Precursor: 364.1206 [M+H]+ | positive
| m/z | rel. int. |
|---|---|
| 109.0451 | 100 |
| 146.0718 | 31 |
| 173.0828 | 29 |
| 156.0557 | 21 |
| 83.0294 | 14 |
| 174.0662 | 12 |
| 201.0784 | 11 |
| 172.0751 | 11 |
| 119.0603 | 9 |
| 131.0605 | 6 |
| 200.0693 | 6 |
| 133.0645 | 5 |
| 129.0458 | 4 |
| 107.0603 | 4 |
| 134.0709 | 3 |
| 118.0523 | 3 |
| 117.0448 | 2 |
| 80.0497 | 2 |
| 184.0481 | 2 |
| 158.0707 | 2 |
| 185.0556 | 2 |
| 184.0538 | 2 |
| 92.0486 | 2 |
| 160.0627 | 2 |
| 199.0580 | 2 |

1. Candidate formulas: C19H14FN5O2 (+0.5 ppm), C14H17F4N5S (-2.1 ppm), C13H20Cl2FN7 (-2.2 ppm); 94 CHNOPSFCl formulas within 10 ppm
2. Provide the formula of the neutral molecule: C19H14FN5O2
3. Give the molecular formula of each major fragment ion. 109.0451 C7H6F+
4. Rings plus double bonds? 15
5. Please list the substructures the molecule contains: amide; benzene ring; pyrazole; pyrimidine; aryl fluoride
6. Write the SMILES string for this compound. O=C(Cc1ccccc1F)Nc1ccc(-n2ncc3c(=O)[nH]cnc32)cc1
7. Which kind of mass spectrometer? Bruker timsTOF Pro 2
8. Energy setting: 60 eV
9. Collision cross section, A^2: 194.7
